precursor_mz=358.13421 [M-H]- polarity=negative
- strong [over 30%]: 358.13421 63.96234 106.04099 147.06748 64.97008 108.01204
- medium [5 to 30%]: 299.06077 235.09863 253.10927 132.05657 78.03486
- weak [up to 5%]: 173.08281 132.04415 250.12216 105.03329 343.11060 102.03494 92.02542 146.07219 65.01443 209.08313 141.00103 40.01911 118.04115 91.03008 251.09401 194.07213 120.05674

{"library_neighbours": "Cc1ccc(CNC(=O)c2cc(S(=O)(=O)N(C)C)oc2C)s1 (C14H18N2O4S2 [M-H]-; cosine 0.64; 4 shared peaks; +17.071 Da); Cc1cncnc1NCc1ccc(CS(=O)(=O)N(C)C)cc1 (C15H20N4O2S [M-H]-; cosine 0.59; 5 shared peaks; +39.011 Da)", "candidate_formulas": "C17H21N5O2S (-0.3 ppm), C14H25ClF3N3S (+1.4 ppm), C17H18F5N3 (-1.7 ppm), C25H17N3 (-2.1 ppm), C10H24ClFN7O2P (+3.7 ppm); 32 CHNOPSFCl formulas within 5 ppm", "formula": "C17H21N5O2S", "precursor_ion": "C17H20N5O2S-", "smiles": "Cc1cc2c(NC(C)c3cccc(S(=O)(=O)N(C)C)c3)nccn2n1", "instrument": "Orbitrap ID-X, MSn scans merged into one pseudo-MS2", "collision_energy": "merged NCE 20/40/45/60"}
